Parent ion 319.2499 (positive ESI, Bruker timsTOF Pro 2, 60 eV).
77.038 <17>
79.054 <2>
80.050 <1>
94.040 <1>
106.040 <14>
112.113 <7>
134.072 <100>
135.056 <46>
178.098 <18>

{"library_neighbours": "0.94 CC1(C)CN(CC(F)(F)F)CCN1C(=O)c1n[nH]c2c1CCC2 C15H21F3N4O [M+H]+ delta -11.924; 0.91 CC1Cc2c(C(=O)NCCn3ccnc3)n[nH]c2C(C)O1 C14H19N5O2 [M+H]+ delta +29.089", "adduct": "[M+H]+", "candidate_formulas": "C18H30N4O (+2.1 ppm), C18H38S2 (+3.6 ppm), C11H27FN10 (+6.9 ppm), C15H34N4OS (-8.5 ppm); 8 CHNOPSFCl formulas within 10 ppm", "formula": "C18H30N4O", "rdbe": "6", "smiles": "CC(C)(C)n1nc(C2CC2)cc1C(=O)NCCN1CCCCC1", "name": "1-tert-butyl-3-cyclopropyl-N-[2-(piperidin-1-yl)ethyl]-1H-pyrazole-5-carboxamide"}
